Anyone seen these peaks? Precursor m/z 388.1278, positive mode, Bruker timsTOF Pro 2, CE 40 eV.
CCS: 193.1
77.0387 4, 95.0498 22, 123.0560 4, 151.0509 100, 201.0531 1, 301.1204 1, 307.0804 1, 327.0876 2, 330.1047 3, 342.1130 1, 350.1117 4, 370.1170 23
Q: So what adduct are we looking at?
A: [M+H]+
Q: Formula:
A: C20H16F3N3O2
Q: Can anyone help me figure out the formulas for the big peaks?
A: 370.1170 C20H15F3N3O+; 151.0509 C7H7N2O2+; 77.0387 C6H5+
Q: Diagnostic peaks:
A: 77.0387 = phenyl
Q: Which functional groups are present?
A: amide, benzene ring, trifluoromethyl
Q: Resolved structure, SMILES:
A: c1cccc(-c2ccc(NC(=O)c3c(C)c(C)n[nH]c3=O)cc2C(F)(F)F)c1
Q: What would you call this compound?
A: 5,6-dimethyl-3-oxo-N-[2-(trifluoromethyl)-[1,1'-biphenyl]-4-yl]-2,3-dihydropyridazine-4-carboxamide
